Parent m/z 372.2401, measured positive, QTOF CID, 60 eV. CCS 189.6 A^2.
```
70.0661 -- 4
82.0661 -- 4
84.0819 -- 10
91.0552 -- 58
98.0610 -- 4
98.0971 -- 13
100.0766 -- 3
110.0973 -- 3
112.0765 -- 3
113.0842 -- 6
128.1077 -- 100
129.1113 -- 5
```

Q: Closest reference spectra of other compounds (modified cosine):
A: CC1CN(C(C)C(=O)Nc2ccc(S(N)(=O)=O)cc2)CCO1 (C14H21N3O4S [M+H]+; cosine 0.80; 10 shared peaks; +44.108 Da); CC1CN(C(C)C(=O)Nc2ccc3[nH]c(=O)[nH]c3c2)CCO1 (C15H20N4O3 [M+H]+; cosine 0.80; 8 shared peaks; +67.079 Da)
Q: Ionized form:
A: [M+H]+
Q: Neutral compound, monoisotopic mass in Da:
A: 371.2321
Q: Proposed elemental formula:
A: C20H29N5O2
Q: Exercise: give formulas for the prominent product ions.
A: 128.1077 C7H14NO+; 112.0765 C6H10NO+; 98.0971 C6H12N+; 98.0610 C5H8NO+; 91.0552 C7H7+; 84.0819 C5H10N+; 82.0661 C5H8N+; 70.0661 C4H8N+
Q: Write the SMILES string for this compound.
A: CC1CN(CCN2CCOCC2c2ncn(Cc3ccccc3)n2)CCO1
